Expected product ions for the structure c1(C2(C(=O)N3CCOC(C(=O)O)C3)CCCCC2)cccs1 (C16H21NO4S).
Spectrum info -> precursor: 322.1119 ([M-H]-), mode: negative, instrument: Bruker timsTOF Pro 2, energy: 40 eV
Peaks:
165.0753 100 C10H13S-
96.0031 42 C5H4S-
252.1065 32 C13H18NO2S-
262.0156 3
156.0410 3 C7H8O4-
Ion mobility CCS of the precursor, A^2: 193.7
